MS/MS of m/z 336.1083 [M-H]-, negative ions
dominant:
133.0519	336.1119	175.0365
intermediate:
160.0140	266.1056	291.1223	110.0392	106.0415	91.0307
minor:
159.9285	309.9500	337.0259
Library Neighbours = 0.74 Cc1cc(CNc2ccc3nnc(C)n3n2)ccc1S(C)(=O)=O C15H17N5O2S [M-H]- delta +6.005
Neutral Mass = 337.1150
Formula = C15H14F3N5O
Precursor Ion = C15H13F3N5O-
Fragments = 266.1056 C14H12N5O-; 133.0519 C6H5N4-
Rdbe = 10
Smiles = COc1ccc(CNc2ccc3nc(C)nn3n2)c(C(F)(F)F)c1
Instrument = Bruker timsTOF Pro 2
Collision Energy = stepped 20/40/60 eV
Ccs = 190.5
